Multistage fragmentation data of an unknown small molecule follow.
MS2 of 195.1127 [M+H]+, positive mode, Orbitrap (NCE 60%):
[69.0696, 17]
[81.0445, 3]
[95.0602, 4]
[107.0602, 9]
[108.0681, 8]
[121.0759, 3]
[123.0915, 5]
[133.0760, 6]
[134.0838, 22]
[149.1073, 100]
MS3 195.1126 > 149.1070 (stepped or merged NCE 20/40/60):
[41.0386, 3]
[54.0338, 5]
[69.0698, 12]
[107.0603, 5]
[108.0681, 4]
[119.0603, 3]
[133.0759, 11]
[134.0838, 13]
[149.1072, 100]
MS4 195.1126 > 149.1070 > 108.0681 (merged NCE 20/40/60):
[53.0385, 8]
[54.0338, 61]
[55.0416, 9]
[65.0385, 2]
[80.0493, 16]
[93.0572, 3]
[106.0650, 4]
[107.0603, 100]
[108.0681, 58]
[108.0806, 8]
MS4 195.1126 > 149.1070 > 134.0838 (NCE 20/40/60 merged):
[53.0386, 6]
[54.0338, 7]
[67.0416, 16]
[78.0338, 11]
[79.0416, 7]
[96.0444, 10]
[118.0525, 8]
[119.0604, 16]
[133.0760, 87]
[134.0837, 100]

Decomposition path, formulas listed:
C10H15N2O2+ -(CH2O2)-> C9H13N2+ -(C3H5)-> C6H8N2+
C10H15N2O2+ -(CH2O2)-> C9H13N2+ -(CH3)-> C8H10N2+
Formula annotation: C10H14N2O2
Assigned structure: CC1CCCn2c(CC(=O)O)cnc21
